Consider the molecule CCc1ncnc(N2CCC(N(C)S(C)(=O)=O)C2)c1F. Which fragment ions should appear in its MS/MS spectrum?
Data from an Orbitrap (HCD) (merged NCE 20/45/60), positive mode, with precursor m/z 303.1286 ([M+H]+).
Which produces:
# >30%
303.1286 [C12H20FN4O2S+]
# 5-30%
209.1198 [C10H14FN4+] 155.0851 154.0772 [C7H9FN3+] 126.0584 70.0649 [C4H8N+]
# <5%
154.0902 148.0867 [C8H10N3+]
